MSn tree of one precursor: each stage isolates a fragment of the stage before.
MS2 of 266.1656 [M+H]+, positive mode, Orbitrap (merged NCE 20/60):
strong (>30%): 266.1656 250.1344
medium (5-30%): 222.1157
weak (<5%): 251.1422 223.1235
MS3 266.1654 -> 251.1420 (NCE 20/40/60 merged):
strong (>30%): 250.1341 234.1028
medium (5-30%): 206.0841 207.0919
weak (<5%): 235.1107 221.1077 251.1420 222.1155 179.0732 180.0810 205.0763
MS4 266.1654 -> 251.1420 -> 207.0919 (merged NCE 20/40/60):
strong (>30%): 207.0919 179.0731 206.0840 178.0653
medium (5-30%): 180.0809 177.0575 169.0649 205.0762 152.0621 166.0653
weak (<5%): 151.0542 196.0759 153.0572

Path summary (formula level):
C17H20N3+ -(CH3)-> C16H17N3+ -(C2H6N)-> C14H11N2+
formula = C17H19N3
class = Organoheterocyclic compounds > Quinolines and derivatives > Benzoquinolines
smiles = CN(C)c1ccc2cc3ccc(N(C)C)cc3nc2c1
name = Acridine orange
